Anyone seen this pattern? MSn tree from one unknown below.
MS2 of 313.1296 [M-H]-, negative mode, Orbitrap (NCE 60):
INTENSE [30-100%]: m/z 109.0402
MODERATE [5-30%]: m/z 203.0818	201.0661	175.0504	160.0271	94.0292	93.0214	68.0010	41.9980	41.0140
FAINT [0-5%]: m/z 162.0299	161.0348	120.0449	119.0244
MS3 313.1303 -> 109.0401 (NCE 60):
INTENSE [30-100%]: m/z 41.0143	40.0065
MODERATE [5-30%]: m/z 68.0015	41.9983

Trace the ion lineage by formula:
C16H17N4O3- -(C11H12N2O2)-> C5H5N2O-
Q: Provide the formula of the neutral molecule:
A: C16H18N4O3
Q: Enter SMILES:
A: O=C(c1cncc(O)c1)N1CCCCC1c1noc(C2CC2)n1
